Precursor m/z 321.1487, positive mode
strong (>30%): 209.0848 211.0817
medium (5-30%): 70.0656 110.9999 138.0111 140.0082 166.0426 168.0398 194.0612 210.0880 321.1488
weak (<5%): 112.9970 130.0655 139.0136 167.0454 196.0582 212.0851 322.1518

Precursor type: [M+H]+
Which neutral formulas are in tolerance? C13H21F5O3 (+1.1 ppm), C16H21ClN4O (+3.2 ppm), C11H18F6N4 (-6.7 ppm), C14H25FN2OS2 (+6.8 ppm), C19H19F3O (+8.2 ppm); 44 CHNOPSFCl formulas within 10 ppm
What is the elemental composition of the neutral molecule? C16H21ClN4O
Compute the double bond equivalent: 8
What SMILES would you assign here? c1(CN2CCN(c3cccc(Cl)c3)CC2)nnc(C(C)C)o1
MS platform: Bruker timsTOF Pro 2
Energy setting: 20/40/60 eV combined
Collision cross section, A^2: 176.9
